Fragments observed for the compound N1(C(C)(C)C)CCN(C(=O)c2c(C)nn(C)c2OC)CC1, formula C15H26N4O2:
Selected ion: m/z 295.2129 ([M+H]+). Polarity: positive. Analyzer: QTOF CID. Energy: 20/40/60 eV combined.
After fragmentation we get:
(137.035;7)
(138.043;32)
(153.067;100)
(239.151;2)
(295.214;9)
